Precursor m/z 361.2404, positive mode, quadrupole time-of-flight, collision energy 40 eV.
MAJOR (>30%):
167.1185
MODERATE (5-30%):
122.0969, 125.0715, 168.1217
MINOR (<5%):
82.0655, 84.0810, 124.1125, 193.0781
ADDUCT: [M+H]+
FORMULA: C20H29FN4O
GROUPS: tertiary amine, aniline nitrogen, urea, benzene ring, piperidine, pyrrolidine, aryl fluoride
SMILES: O=C(NCC1CCN(C2CC2)C1)N1CCC(Nc2ccc(F)cc2)CC1
